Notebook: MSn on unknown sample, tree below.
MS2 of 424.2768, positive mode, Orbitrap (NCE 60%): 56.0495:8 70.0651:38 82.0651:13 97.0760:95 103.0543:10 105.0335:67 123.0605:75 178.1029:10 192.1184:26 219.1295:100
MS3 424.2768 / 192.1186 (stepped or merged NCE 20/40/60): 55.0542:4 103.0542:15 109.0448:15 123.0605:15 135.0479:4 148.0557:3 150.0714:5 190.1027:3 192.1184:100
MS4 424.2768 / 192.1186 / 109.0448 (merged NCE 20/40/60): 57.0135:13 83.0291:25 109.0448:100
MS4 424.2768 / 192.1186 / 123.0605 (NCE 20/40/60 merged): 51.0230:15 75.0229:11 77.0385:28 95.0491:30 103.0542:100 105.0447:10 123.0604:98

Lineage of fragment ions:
C26H35FN3O+, minus C14H20N2O gives C12H15FN+, minus C5H9N gives C7H6F+
C26H35FN3O+, minus C14H20N2O gives C12H15FN+, minus C4H7N gives C8H8F+
Question: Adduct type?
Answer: [M+H]+
Question: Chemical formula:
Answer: C26H34FN3O
Question: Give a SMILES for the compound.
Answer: CC(CN1CCN(CC(c2ccc(F)cc2)N2CCCC2)CC1)C(=O)c1ccccc1
